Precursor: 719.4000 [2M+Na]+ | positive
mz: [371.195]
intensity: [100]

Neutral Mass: 348.2049
Formula: C19H28N2O4
Instrument: Bruker timsTOF Pro 2
Collision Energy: 60 eV
Ccs: 260.6
